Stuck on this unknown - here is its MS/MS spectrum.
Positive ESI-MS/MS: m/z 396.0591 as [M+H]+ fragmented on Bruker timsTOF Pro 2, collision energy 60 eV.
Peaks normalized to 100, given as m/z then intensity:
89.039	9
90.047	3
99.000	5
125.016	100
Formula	C17H15ClFN3O3S
Smiles	COc1cc(S(=O)(=O)Nc2ccnn2Cc2ccc(Cl)cc2)ccc1F
Name	N-{1-[(4-chlorophenyl)methyl]-1H-pyrazol-5-yl}-4-fluoro-3-methoxybenzene-1-sulfonamide
